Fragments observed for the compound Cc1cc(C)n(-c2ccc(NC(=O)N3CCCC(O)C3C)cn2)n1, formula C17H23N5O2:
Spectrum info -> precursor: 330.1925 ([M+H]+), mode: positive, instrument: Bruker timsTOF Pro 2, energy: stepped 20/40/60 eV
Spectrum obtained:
| m/z | int |
| :--- | :--- |
| 119.025 | 5 |
| 171.056 | 7 |
| 172.063 | 10 |
| 174.067 | 7 |
| 215.094 | 100 |
| 330.192 | 20 |
